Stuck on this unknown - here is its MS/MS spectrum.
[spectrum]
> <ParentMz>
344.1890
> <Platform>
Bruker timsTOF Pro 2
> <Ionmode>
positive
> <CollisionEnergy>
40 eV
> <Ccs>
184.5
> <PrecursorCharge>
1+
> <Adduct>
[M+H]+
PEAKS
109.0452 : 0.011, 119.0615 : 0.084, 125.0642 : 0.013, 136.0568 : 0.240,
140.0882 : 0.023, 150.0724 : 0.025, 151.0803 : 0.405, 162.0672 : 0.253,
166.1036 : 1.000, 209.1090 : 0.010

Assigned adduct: [M+H]+. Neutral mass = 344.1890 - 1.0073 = 343.1817 Da.
10 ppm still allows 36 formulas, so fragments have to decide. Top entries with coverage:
C15H23F2N5O2 -0.8 ppm, 100%
C16H27FN3O2P -2.2 ppm, 100%
C18H22FN5O +2.6 ppm, 100%
Coverage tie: C18H22FN5O and C15H23F2N5O2. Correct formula C18H22FN5O, mass error +2.6 ppm, RDBE 10.
Fragment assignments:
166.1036 C10H13FN+, loss of C8H10N4O
162.0672 C8H8N3O+, loss of C10H15FN2
151.0803 C9H10FN+, loss of C9H13N4O
136.0568 C8H7FN+, loss of C10H16N4O
Substructures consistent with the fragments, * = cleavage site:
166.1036 *C(C)c1cc(F)ccc1N(C)C
162.0672 *C(=O)N1CCc2nccnc2C1
136.0568 *c1cc(F)ccc1N(C)C
The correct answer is N-{1-[2-(dimethylamino)-5-fluorophenyl]ethyl}-5H,6H,7H,8H-pyrido[3,4-b]pyrazine-6-carboxamide, C18H22FN5O, SMILES CC(NC(=O)N1CCc2nccnc2C1)c1cc(F)ccc1N(C)C.
